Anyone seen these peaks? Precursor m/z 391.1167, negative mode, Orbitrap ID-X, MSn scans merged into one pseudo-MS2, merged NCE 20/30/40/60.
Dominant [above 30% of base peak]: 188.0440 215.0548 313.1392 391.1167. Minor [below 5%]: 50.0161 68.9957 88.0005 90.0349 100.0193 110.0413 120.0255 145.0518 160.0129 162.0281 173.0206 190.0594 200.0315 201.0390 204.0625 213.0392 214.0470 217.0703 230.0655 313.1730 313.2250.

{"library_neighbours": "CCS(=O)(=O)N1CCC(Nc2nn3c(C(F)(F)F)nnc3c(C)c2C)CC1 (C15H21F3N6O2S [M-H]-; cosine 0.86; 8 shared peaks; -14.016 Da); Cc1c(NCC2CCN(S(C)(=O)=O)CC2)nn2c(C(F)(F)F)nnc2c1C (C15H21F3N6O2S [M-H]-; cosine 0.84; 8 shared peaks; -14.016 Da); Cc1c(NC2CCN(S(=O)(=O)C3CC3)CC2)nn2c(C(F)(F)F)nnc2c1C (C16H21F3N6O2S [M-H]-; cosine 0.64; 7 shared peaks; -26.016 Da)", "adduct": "[M-H]-", "formula": "C14H19F3N6O2S", "precursor_ion": "C14H18F3N6O2S-", "fragments": "313.1392 C13H16F3N6-", "rdbe": "7", "smiles": "Cc1c(NCC2CCCN2S(C)(=O)=O)nn2c(C(F)(F)F)nnc2c1C"}
